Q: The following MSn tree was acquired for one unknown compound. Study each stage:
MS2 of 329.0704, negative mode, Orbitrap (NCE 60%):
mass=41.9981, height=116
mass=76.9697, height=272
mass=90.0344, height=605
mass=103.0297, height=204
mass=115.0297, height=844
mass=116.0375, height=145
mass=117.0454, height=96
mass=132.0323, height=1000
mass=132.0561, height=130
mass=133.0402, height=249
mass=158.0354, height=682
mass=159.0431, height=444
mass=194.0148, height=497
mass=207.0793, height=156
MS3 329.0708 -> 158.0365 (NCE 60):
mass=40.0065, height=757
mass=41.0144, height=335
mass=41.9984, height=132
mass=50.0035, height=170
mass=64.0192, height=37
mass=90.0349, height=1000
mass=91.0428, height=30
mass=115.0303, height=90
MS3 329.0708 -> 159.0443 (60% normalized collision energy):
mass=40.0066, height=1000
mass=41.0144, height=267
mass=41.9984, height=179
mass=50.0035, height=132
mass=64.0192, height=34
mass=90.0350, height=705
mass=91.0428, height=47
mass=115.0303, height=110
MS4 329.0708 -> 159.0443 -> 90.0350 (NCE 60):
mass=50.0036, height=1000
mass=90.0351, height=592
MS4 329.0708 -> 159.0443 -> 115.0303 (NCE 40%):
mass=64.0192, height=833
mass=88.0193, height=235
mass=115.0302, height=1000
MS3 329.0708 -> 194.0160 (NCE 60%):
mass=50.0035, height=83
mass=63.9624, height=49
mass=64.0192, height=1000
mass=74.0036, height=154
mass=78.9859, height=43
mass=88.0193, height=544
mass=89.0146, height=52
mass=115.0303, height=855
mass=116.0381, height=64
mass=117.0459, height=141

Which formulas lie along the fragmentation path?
C15H13N4O3S- -(C7H9NO2S)-> C8H4N3O-
1. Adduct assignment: [M-H]-
2. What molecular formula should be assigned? C15H14N4O3S
3. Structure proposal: c1cncc(Cc2noc(-c3ccc(NS(C)(=O)=O)cc3)n2)c1
